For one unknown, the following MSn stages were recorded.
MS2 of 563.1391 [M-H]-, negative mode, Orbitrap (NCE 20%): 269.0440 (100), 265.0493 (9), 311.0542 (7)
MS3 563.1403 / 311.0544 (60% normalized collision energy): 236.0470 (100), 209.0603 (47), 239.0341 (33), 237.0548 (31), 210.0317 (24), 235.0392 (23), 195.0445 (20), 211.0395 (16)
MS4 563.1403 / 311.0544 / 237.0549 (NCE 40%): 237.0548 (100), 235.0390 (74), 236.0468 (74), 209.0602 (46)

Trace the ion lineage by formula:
C26H27O14-, minus C9H16O8 gives C17H11O6-, minus C2H2O3 gives C15H9O3-
Q: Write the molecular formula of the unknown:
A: C26H28O14
Q: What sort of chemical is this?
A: Benzenoids > Anthracenes > Anthraquinones
Q: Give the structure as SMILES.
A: O=C1c2ccccc2C(=O)c2c1cc(OC1OC(COC3OCC(O)C(O)C3O)C(O)C(O)C1O)c(CO)c2O
Q: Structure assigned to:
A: Lucidin-3-O-primveroside
Q: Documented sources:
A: Rubia tinctorum, Rubia yunnanensis, Rubia wallichiana, Rubia argyi and 6 more
